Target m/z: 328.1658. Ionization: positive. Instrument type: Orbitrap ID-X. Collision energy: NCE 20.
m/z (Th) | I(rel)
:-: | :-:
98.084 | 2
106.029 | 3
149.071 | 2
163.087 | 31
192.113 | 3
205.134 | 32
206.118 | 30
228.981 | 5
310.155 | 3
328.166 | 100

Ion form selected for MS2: [M+H]+
Assigned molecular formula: C18H21N3O3
Identify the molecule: N-[3-(2-p-Tolyloxy-acetylamino)-propyl]-nicotinamide
Best-matching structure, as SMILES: c1ncccc1C(=O)NCCCNC(=O)COc1ccc(C)cc1
